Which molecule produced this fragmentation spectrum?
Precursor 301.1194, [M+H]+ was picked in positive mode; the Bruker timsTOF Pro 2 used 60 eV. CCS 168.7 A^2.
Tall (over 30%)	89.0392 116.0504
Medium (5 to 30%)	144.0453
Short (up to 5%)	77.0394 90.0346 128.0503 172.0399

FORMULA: C16H16N2O4
SMILES: O=C(O)C1CCN(C(=O)c2coc(-c3ccccc3)n2)CC1
NAME: 1-(2-phenyl-1,3-oxazole-4-carbonyl)piperidine-4-carboxylic acid
